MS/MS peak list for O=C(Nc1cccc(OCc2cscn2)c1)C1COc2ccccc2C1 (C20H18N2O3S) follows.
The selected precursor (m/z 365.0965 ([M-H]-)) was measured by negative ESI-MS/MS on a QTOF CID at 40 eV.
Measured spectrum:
Peak m/z & Abundance & Annotation \\
103.0552 & 0.02 & C8H7- \\
107.0377 & 0.30 & C6H5NO- \\
119.0508 & 0.59 & C8H7O- \\
120.0455 & 0.10 & C7H6NO- \\
133.0664 & 0.14 & C9H9O- \\
134.0249 & 0.26 & C7H4NO2- \\
145.0303 & 0.03 & C9H5O2- \\
147.0455 & 1.00 & C9H7O2- \\
266.0829 & 0.14 & C16H12NO3- \\
CCS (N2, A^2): 191.5
